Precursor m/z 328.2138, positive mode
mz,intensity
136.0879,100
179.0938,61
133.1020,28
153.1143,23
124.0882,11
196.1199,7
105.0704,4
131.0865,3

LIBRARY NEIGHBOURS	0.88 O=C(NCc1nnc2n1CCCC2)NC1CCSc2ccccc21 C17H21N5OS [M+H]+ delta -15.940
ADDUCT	[M+H]+
NEUTRAL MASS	327.2059
CANDIDATE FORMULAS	C18H25N5O (+1.9 ppm), C18H33NS2 (+3.3 ppm), C15H31F2NO2S (+6.6 ppm), C14H31ClFN3O2 (-7.2 ppm); 17 CHNOPSFCl formulas within 10 ppm
FORMULA	C18H25N5O
PRECURSOR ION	C18H26N5O+
FRAGMENTS	196.1199 C8H14N5O+, 179.0938 C8H11N4O+, 153.1143 C7H13N4+, 136.0879 C7H10N3+, 133.1020 C10H13+, 124.0882 C6H10N3+, 105.0704 C8H9+
GROUPS	urea, benzene ring
SMILES	Cc1cc(C)cc(C(C)NC(=O)NCc2nnc3n2CCCC3)c1
INSTRUMENT	Bruker timsTOF Pro 2
COLLISION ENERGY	40 eV
CCS	182.0
